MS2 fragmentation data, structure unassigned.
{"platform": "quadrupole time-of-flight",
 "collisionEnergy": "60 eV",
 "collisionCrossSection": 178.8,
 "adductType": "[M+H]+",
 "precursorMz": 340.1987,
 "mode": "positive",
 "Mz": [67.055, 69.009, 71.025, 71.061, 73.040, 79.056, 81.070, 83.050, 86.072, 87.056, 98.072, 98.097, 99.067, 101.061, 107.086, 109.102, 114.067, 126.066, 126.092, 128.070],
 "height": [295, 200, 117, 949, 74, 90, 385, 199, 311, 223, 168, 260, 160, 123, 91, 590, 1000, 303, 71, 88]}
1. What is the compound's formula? C15H25N5O4
2. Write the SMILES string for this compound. CC(NC(=O)NCc1nc(N(C)C)no1)C1CC(C(=O)O)C1(C)C
